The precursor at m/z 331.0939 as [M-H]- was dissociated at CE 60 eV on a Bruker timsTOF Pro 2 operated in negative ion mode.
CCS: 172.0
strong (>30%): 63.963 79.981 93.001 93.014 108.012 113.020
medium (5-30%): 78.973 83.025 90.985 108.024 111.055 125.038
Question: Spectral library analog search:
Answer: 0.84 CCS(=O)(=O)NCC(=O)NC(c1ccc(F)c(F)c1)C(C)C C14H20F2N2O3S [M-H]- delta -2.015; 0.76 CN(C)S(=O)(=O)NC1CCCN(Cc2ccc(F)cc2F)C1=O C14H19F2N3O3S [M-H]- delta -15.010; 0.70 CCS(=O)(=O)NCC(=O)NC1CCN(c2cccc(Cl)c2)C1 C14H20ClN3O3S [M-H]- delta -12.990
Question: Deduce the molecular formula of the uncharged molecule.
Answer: C14H18F2N2O3S
Question: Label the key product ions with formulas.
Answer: 113.020 C6H3F2-; 93.014 C6H2F-; 93.001 C2H5O2S-
Question: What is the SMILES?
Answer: CCS(=O)(=O)NC1CCCN(Cc2ccc(F)cc2F)C1=O
